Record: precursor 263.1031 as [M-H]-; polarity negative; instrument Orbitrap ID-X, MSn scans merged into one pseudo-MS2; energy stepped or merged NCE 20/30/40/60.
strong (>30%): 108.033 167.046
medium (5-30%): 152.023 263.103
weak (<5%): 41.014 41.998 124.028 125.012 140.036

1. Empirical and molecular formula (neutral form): C13H16N2O4
2. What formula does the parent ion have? C13H15N2O4-
3. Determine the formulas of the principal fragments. 167.046 C7H7N2O3-, 152.023 C6H4N2O3-, 108.033 C5H4N2O-
4. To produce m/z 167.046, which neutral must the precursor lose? C6H8O
5. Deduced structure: c1(C(=O)OC)cnc(NC(=O)C(C)C2CC2)c(O)c1
